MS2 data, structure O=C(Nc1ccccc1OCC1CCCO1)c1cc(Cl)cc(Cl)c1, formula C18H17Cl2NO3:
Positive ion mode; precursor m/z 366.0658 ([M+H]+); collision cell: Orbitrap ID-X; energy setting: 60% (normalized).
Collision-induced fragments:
m/z 172.955;100  43.018;79  67.054;64  57.070;36  85.064;32  162.971;14  55.054;10  57.033;6.
